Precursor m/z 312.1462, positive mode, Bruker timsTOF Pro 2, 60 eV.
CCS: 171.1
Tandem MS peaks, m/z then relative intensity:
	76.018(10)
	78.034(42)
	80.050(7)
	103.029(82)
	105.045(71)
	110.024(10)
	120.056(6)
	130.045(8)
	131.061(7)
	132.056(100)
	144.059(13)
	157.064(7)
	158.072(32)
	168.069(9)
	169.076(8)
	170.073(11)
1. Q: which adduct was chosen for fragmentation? [M+H]+
2. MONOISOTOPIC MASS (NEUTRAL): 311.1382
3. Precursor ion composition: C16H18N5O2+
4. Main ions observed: 132.056 C7H6N3+; 105.045 C6H5N2+; 103.029 C6H3N2+
5. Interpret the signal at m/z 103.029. C6H3N2+
6. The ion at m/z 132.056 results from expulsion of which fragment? C9H12N2O2
7. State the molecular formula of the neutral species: C16H17N5O2
8. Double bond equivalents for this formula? 11
9. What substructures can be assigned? amide; aniline nitrogen; nitrile; pyridine; piperidine
10. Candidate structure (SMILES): Cc1cc(C(=O)NC2CCN(c3ncccc3C#N)CC2)no1
11. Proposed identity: N-[1-(3-cyanopyridin-2-yl)piperidin-4-yl]-5-methyl-1,2-oxazole-3-carboxamide
